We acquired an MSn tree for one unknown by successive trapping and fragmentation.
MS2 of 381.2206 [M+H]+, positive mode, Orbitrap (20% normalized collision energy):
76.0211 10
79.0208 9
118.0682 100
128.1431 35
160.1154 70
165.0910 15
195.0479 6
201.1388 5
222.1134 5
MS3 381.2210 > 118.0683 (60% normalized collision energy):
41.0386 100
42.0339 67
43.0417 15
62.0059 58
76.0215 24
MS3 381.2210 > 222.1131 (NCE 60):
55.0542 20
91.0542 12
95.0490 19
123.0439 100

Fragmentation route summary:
C20H33N2O3S+ -(C15H21NO3)-> C5H12NS+
C20H33N2O3S+ -(C8H17NS)-> C12H16NO3+
- From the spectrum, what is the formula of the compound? C20H32N2O3S
- Molecule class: Coumarans
- Suggested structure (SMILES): CCCCN(CCCC)SN(C)C(=O)Oc1cccc2c1OC(C)(C)C2
- Name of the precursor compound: Carbosulfan
